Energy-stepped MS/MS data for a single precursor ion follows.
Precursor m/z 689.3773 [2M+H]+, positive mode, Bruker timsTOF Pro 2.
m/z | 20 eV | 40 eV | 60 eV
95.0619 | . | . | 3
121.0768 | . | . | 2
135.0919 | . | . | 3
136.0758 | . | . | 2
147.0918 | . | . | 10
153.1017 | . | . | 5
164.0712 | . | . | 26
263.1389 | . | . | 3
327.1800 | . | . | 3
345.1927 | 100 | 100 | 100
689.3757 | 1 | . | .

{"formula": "C18H24N4O3", "smiles": "CC(C)c1cc(C(=O)N2CC(CO)C(c3cnn(C)c3)C2)cc(O)n1"}
